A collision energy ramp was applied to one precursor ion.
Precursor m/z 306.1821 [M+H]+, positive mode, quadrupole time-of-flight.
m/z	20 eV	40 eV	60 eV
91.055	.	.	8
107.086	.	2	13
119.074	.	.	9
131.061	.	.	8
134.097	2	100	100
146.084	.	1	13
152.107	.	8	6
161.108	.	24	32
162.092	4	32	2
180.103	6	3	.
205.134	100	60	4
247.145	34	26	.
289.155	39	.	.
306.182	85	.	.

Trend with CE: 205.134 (C12H17N2O+) dominant early, 134.097 (C9H12N+) dominant late.
FRAGMENTS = 289.155 C16H21N2O3+; 247.145 C14H19N2O2+; 205.134 C12H17N2O+; 162.092 C10H12NO+; 161.108 C10H13N2+; 146.084 C9H10N2+; 134.097 C9H12N+
FORMULA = C16H23N3O3
SMILES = CC(C)(C)c1ccc(C(=O)N2CCOCC2CC(N)=O)nc1
NAME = 2-[4-(5-tert-butylpyridine-2-carbonyl)morpholin-3-yl]acetamide
